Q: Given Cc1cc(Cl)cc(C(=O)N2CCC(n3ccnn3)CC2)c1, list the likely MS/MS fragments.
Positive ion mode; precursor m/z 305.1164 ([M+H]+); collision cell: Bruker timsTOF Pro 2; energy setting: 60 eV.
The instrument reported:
89.0389 / 196 (C7H5+), 98.9999 / 121, 125.0154 / 999 (C7H6Cl+), 153.0114 / 192 (C8H6ClO+)
